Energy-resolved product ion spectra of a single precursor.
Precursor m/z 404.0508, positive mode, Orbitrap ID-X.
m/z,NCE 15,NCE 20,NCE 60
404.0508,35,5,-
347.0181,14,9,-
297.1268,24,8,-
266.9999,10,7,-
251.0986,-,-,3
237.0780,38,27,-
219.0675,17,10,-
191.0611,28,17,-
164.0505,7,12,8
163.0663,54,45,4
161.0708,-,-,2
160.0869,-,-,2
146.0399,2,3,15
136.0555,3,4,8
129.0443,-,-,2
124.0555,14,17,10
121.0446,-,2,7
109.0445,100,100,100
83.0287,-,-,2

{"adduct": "[M+H]+", "fragments": "219.0675 C10H8FN4O+; 109.0445 C7H6F+", "formula": "C17H15BrFN5O", "smiles": "Cc1ccc(NC(=O)c2nnn(Cc3ccc(F)cc3)c2N)c(Br)c1"}
